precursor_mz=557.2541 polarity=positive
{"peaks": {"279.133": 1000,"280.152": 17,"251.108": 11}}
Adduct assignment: [2M+H]+
exact_mass_neutral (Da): 278.1242
Predicted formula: C12H17F3N2O2
Instrument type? Bruker timsTOF Pro 2
Collision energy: 20 eV
Collision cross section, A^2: 217.0
